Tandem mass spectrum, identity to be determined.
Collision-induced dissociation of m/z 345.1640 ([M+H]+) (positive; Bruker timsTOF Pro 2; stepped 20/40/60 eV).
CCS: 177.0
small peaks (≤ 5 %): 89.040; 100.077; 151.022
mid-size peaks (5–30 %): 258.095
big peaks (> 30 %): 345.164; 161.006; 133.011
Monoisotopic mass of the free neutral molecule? 344.1558. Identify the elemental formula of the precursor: C19H25N2O2S+. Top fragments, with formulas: 258.095 C15H16NOS+; 161.006 C9H5OS+; 133.011 C8H5S+. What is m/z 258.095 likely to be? C15H16NOS+. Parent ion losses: C4H9NO (morpholine) to 258.095. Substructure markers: 100.077 = methylene-morpholinium. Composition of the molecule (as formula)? C19H24N2O2S. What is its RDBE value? 9. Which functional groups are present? amide, tertiary amine, benzene ring, piperidine, morpholine, thiophene. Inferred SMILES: O=C(c1cccc2ccsc12)N1CCCC(CN2CCOCC2)C1.
